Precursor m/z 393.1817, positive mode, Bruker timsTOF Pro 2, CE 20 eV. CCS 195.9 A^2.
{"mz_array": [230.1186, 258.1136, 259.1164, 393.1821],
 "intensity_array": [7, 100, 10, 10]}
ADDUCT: [M+H]+
NEUTRAL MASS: 392.1736
CANDIDATE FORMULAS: C19H31F2O2PS (-1.6 ppm), C23H24N2O4 (+2.1 ppm), C13H23ClF2N10 (-5.0 ppm); 110 CHNOPSFCl formulas within 10 ppm
FORMULA: C23H24N2O4
GROUPS: amide; benzene ring
SMILES: O=C(C1CCC(C(=O)N2CCOc3ccccc32)C1)N1CCOc2ccccc21
